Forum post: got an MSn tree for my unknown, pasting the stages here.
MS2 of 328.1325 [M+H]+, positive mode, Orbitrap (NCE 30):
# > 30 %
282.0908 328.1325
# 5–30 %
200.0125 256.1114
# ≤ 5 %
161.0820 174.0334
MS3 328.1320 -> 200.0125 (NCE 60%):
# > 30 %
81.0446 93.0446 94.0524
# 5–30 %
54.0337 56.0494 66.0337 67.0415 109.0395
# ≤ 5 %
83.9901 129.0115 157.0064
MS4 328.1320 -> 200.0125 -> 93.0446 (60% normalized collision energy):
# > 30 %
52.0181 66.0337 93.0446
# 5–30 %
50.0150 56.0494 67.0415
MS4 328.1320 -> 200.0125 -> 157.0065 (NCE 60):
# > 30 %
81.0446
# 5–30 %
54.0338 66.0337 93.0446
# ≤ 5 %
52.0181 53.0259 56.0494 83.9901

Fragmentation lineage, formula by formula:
C14H22N3O4S+ -(C8H16O)-> C6H6N3O3S+ -(CHNO3S)-> C5H5N2+
C14H22N3O4S+ -(C8H16O)-> C6H6N3O3S+ -(CHNO)-> C5H5N2O2S+
1. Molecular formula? C14H21N3O4S
2. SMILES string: CCOC(=O)NS(=O)(=O)c1cnccc1NC1CCCCC1
